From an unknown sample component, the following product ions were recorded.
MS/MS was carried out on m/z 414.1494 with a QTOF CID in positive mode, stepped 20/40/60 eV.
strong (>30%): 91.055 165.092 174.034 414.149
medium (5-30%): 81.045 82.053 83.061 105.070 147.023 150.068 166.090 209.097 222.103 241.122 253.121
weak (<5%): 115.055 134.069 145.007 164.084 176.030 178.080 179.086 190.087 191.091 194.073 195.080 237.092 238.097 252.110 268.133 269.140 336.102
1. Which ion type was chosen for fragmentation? [M+H]+
2. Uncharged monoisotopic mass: 413.1409
3. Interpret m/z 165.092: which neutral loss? C11H11N3O2S
4. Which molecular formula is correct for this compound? C21H23N3O4S
5. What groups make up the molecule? methoxy, sulfonamide, benzene ring, pyrazole
6. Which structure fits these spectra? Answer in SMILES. COc1cc2c(cc1OC)C(c1ccccc1)N(S(=O)(=O)c1ccnn1C)CC2
